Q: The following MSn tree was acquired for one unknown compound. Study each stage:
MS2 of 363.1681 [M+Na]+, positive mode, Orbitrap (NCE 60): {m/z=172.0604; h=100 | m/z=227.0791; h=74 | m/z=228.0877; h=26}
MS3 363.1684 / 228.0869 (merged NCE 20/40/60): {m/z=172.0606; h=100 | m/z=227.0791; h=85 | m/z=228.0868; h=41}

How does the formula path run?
C20H24N2NaO3+, minus C9H11O gives C11H13N2NaO2+
Question: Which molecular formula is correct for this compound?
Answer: C20H24N2O3
Question: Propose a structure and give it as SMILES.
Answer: O=C(Nc1cccc(NC(C)=O)c1)C(C)Oc1ccc(C(C)C)cc1
